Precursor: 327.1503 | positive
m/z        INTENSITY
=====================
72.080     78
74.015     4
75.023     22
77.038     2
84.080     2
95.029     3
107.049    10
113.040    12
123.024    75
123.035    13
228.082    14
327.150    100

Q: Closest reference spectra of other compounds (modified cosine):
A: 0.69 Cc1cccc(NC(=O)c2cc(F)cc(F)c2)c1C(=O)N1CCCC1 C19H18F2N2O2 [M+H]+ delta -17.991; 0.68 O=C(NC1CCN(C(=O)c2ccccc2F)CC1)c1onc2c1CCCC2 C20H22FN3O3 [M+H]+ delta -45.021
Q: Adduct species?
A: [M+H]+
Q: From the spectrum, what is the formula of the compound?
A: C19H19FN2O2
Q: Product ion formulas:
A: 228.082 C14H11FNO+, 123.024 C7H4FO+, 107.049 C7H7O+, 75.023 C6H3+, 72.080 C4H10N+
Q: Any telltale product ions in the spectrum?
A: 77.038 = phenyl
Q: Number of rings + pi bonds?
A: 11
Q: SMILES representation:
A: O=C(Nc1ccc(CC(=O)N2CCCC2)cc1)c1cccc(F)c1
Q: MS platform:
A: Orbitrap ID-X, MSn scans merged into one pseudo-MS2
Q: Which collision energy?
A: NCE 20/40/45/60 merged
